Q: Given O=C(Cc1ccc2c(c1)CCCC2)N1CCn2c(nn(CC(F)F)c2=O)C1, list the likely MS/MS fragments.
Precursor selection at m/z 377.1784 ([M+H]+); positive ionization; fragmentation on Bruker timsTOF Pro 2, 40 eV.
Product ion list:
large (30-100%): 145.102, 205.091 | medium (5-30%): 117.071, 306.142 | small (0-5%): 105.071, 130.079, 131.086, 162.048, 185.084
CCS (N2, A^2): 197.6
